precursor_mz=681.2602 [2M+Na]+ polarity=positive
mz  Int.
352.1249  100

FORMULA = C15H18F3N3O2
INSTRUMENT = Bruker timsTOF Pro 2
COLLISION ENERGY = 40 eV
CCS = 243.5
